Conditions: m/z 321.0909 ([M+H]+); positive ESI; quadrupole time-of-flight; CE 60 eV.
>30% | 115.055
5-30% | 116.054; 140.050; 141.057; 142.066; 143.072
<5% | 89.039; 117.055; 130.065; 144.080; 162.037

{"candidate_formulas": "C11H19ClF2O6 (-0.6 ppm), C15H16N2O4S (+1.7 ppm), C12H23ClF2OS2 (-3.3 ppm), C10H22FO6PS (-7.0 ppm); 78 CHNOPSFCl formulas within 10 ppm", "formula": "C15H16N2O4S", "precursor_ion": "C15H17N2O4S+", "smiles": "c1nc2c(S(=O)(=O)N3CCC(C(=O)O)C3)cccc2cc1C", "name": "1-[(3-methylquinolin-8-yl)sulfonyl]pyrrolidine-3-carboxylic acid"}
